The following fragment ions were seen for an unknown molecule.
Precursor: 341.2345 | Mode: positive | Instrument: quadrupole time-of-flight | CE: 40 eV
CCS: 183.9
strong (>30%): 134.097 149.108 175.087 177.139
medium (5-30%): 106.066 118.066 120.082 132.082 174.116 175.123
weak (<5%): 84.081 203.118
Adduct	[M+H]+
Precursor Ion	C20H29N4O+
Formula	C20H28N4O
Smiles	C1CCN(c2ccccc2)CCN1C(=O)NCC1CCC(C#N)CC1
